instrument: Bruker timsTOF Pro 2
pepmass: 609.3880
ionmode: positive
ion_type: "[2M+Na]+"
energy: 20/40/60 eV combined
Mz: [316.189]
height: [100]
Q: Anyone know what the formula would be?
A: C17H27NO3
Q: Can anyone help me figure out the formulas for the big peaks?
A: 316.189 C17H27NNaO3+
